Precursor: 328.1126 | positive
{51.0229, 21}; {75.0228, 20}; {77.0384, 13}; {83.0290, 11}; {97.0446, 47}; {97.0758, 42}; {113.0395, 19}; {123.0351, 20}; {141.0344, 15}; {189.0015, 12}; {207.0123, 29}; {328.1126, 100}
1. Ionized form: [M+H]+
2. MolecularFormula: C14H18FN3O3S
3. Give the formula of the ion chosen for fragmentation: C14H19FN3O3S+
4. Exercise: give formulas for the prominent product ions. 113.0395 C6H6FO+; 97.0758 C5H9N2+; 97.0446 C6H6F+; 77.0384 C6H5+; 75.0228 C6H3+
5. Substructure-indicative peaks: 77.0384 = phenyl
6. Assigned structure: COc1ccc(F)cc1S(=O)(=O)NCCn1nc(C)cc1C
7. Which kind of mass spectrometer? Orbitrap ID-X, MSn scans merged into one pseudo-MS2
8. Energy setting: merged NCE 20/40/45/60
